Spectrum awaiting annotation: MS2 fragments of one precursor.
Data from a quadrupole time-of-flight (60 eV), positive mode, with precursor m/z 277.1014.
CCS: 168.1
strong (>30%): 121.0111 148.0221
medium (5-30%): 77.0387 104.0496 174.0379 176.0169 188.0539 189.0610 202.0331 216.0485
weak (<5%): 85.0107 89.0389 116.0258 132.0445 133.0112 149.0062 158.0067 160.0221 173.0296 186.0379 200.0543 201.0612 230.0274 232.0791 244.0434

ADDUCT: [M+H]+
FORMULA: C14H16N2O2S
SMILES: CC(C)(C)c1nc(-c2ccc(O)c(C(N)=O)c2)cs1
NAME: 5-(2-tert-butyl-1,3-thiazol-4-yl)-2-hydroxybenzamide
